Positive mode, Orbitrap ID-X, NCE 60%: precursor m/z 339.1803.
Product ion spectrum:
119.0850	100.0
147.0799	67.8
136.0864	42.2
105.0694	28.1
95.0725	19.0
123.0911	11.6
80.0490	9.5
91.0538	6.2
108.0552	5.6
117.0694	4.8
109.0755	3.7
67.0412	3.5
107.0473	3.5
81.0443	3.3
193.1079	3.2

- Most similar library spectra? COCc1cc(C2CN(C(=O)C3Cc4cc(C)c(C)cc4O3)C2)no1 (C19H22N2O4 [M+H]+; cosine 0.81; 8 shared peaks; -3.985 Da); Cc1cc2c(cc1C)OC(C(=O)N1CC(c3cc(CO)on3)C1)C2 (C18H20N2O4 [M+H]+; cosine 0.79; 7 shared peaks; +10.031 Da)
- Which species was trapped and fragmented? [M+H]+
- State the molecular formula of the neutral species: C19H22N4O2
- Calculated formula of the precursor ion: C19H23N4O2+
- Give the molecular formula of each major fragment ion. 147.0799 C10H11O+, 136.0864 C7H10N3+, 119.0850 C9H11+, 108.0552 C5H6N3+, 105.0694 C8H9+, 95.0725 C6H9N+, 91.0538 C7H7+, 80.0490 C5H6N+
- Diagnostic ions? 91.0538 = benzyl/tropylium
- Elucidated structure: c1(-c2noc(CNC(=O)CCc3cccc(C)c3)n2)cccn1CC
